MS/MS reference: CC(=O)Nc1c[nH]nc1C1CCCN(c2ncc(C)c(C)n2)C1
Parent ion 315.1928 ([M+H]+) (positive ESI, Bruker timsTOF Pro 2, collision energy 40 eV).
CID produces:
m (5-30%): m/z 133.0771 [C8H9N2+] 174.1036 [C10H12N3+] 190.1349 [C11H16N3+]
s (30-100%): m/z 176.1192 [C10H14N3+] 136.0879 [C7H10N3+] 150.1034 [C8H12N3+] 273.1830 [C14H21N6+] 315.1936 [C16H23N6O+]
